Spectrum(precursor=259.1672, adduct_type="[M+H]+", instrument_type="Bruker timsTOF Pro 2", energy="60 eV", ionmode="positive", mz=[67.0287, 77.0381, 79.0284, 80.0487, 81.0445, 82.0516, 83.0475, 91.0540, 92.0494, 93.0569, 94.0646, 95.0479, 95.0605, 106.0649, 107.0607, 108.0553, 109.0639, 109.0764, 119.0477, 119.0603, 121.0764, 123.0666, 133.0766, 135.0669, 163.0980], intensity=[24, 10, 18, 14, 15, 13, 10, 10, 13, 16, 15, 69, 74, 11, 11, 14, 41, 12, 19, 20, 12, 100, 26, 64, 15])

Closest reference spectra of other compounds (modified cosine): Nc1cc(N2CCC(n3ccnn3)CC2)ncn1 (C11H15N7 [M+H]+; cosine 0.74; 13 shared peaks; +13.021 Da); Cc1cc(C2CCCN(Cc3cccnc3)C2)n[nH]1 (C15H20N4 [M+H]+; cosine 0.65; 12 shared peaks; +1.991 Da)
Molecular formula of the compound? C13H18N6
What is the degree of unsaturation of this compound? 8
Deduced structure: Cn1nccc1C1CCCN(c2cc(N)ncn2)C1
